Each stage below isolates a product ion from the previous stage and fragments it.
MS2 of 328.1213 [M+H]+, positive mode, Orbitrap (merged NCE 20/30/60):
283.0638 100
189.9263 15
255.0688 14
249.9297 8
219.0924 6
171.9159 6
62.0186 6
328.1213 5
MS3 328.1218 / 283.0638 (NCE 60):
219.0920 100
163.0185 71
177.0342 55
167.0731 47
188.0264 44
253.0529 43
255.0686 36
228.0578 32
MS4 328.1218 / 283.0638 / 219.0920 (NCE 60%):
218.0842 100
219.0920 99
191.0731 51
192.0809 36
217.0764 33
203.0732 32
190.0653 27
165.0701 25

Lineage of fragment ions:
C18H19ClN3O+, minus C2H7N gives C16H12ClN2O+, minus CHClO gives C15H11N2+
Question: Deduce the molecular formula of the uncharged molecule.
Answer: C18H18ClN3O
Question: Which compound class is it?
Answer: Organoheterocyclic compounds > Quinolines and derivatives > Aminoquinolines and derivatives
Question: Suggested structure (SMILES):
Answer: CCNCc1cc(Nc2ccnc3cc(Cl)ccc23)ccc1O
Question: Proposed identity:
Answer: desethylamodiaquine
